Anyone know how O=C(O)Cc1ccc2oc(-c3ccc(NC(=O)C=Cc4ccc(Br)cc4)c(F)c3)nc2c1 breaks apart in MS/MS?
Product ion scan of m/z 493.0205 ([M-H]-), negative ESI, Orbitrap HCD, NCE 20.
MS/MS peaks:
493.0189 84
473.0124 100
429.0232 10
78.9183 62
